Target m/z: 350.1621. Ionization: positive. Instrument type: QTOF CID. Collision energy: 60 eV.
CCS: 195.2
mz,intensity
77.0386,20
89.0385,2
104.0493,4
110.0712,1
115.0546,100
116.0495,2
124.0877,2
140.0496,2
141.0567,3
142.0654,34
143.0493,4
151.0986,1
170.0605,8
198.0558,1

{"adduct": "[M+H]+", "formula": "C19H19N5O2", "smiles": "CCc1nnc2n1CCN(C(=O)c1ccnc(Oc3ccccc3)c1)C2"}
